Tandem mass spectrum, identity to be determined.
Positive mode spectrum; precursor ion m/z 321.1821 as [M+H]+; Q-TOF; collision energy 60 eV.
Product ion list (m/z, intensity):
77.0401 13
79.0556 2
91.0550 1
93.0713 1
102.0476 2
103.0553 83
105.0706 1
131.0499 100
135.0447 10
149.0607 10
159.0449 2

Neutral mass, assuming [M+H]+: 321.1821 - 1.0073 = 320.1748 Da.
Accurate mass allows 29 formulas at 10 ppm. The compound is C17H24N2O4 (+3.8 ppm, 7 rings plus double bonds).
Peak-by-peak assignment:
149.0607 C9H9O2+, loss of C8H16N2O2
135.0447 C8H7O2+, loss of C9H18N2O2
131.0499 C9H7O+, loss of C8H18N2O3
103.0553 C8H7+, loss of C9H18N2O4
77.0401 C6H5+, loss of C11H20N2O4; phenyl
Cleaved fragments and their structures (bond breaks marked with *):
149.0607 *CCc1ccccc1C(=O)O
135.0447 *Cc1ccccc1C(=O)O
103.0553 *CCc1ccccc1*
77.0401 *c1ccccc1*
Spectrum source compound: CC(NC(=O)CCc1ccccc1C(=O)O)C(=O)NC(C)(C)C, C17H24N2O4.
